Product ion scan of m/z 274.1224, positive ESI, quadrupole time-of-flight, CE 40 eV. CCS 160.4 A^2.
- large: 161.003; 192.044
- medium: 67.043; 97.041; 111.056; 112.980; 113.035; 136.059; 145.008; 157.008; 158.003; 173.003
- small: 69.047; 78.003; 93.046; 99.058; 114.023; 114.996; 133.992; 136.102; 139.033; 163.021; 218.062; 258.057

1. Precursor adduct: [M+H]+
2. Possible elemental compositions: C11H19N3O3S (+1.5 ppm), C8H20FN3O4S (-2.7 ppm), C6H14F3N7O2 (-3.6 ppm); 25 CHNOPSFCl formulas within 10 ppm
3. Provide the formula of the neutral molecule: C11H19N3O3S
4. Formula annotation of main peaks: 192.044 C5H10N3O3S+; 161.003 C4H5N2O3S+; 157.008 C5H5N2O2S+
5. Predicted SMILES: C1CC1(C)C(C)N(C)S(=O)(=O)c1c(N)noc1C
